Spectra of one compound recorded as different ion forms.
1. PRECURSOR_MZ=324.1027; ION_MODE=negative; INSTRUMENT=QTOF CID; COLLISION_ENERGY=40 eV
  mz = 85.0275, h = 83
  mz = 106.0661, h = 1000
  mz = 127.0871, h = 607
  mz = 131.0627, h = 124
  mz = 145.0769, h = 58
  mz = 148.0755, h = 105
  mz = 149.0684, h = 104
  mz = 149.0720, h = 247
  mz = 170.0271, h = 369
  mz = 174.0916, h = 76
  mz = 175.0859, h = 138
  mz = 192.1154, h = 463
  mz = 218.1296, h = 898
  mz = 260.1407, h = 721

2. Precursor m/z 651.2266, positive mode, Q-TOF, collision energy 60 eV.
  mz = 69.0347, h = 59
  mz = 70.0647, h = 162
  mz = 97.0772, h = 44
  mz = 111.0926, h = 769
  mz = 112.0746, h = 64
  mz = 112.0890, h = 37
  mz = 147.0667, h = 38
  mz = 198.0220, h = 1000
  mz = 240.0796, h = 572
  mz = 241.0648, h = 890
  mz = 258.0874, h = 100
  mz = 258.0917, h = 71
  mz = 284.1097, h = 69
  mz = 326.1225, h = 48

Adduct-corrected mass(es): 325.1100 from 324.1027 as [M-H]-; 325.1097 from 651.2266 as [2M+H]+.
Q: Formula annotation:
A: C14H19N3O4S
Q: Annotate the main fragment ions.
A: from the [2M+H]+ precursor, 240.0796 C10H14N3O2S+; 198.0220 C8H8NO3S+; 112.0746 C6H10NO+; 111.0926 C6H11N2+; 70.0647 C4H8N+
Q: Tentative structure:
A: CNS(=O)(=O)c1ccc(C(=O)N2CCNC(=O)CC2C)cc1
Q: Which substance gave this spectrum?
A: N-methyl-4-(7-methyl-5-oxo-1,4-diazepane-1-carbonyl)benzene-1-sulfonamide
